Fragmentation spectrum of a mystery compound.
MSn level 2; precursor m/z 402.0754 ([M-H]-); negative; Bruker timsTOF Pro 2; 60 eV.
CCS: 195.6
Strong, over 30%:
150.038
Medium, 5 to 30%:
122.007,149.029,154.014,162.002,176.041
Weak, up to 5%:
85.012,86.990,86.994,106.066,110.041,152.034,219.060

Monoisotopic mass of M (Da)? 403.0824. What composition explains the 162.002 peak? C8H4NOS-. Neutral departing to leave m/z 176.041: C10H9FNO2S. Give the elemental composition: C19H18FN3O2S2. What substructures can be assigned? amide; thioether; benzene ring; thiophene; pyrimidine; aryl fluoride. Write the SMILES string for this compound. c1(F)ccc(NC(=O)CSCc2nc3sc4c(c3c(=O)[nH]2)CCCC4)cc1.
